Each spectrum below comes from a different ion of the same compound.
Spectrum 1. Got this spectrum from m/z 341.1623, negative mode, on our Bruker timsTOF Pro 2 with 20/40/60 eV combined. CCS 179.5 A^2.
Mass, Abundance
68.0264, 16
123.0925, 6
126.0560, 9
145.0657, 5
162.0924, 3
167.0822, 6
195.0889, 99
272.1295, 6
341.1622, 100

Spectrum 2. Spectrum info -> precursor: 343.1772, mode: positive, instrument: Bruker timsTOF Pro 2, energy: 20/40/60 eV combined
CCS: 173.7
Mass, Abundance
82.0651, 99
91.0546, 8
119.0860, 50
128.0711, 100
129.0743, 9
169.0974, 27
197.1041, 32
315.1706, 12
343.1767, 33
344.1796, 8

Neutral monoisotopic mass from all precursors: 342.1696 from 341.1623 as [M-H]-, 342.1699 from 343.1772 as [M+H]+.
Question: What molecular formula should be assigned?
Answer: C18H22N4O3
Question: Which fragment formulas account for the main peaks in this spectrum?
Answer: from the [M-H]- precursor, 272.1295 C16H18NO3-, 195.0889 C8H11N4O2-, 145.0657 C10H9O-, 126.0560 C6H8NO2-, 68.0264 C2H2N3-
Question: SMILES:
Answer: CCc1cccc(CC(=O)NC2CC(C(=O)O)CC2n2ccnn2)c1
